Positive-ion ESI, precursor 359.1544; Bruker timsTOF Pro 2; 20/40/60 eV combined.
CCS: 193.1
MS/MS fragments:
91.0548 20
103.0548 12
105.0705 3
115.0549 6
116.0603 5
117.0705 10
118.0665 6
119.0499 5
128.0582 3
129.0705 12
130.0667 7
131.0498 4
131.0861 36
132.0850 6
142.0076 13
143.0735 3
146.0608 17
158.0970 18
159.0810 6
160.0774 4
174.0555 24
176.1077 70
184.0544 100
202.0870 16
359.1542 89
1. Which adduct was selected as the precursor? [M+H]+
2. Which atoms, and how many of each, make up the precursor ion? C18H23N4O2S+
3. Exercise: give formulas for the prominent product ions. 184.0544 C7H10N3OS+; 176.1077 C11H14NO+; 131.0861 C10H11+
4. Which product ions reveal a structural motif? 91.0548 = benzyl/tropylium
5. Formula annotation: C18H22N4O2S
6. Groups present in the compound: urea, benzene ring, pyrrolidine
7. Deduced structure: CC(C)Cc1nnc(NC(=O)N2CCC3(C2)OCc2ccccc23)s1
